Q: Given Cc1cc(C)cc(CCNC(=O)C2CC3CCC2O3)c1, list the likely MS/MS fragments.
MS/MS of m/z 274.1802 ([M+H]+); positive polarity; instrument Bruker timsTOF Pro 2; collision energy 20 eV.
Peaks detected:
Dominant, above 30% of base peak:
133.102; 274.181; 150.129
Intermediate, 5-30%:
256.170; 176.108; 125.060; 97.065
